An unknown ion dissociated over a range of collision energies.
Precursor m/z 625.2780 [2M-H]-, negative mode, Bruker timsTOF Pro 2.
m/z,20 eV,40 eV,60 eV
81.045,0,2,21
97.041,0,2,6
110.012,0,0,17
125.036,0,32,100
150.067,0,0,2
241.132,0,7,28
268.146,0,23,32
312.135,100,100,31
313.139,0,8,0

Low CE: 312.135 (C17H18N3O3-) most intense. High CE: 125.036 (C5H5N2O2-) most intense.
fragments	312.135 C17H18N3O3-, 268.146 C16H18N3O-, 125.036 C5H5N2O2-, 81.045 C4H5N2-
formula	C17H19N3O3
smiles	Cn1nc(C(=O)O)cc1C(=O)NC1CC(C)(c2ccccc2)C1
